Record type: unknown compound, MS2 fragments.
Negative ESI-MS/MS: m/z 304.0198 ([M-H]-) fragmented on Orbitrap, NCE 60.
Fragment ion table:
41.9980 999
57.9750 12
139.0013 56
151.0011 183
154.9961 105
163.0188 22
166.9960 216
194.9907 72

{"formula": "C13H8FN3O3S", "smiles": "Cc1nnc2sc(=C(O)c3ccc(F)cc3)c(=O)n2c1=O"}
